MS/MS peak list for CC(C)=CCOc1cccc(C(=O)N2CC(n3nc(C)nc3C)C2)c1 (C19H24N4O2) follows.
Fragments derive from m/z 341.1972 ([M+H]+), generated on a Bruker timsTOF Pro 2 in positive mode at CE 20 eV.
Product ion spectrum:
<moz>98.0717 121.0288 124.0874 154.0979 175.0630 176.0708 189.0914 244.1331 272.1278 273.1348 286.1552 341.1977</moz>
<i>3.8 26.0 4.7 6.8 2.1 3.9 63.8 3.1 4.7 21.2 3.9 100.0</i>
<ion>"C4H8N3+" "C7H5O2+" "C6H10N3+" "" "" "C10H10NO2+" "C12H13O2+" "C15H18NO2+" "C14H16N4O2+" "C14H17N4O2+" "" "C19H25N4O2+"</ion>
CCS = 199.1
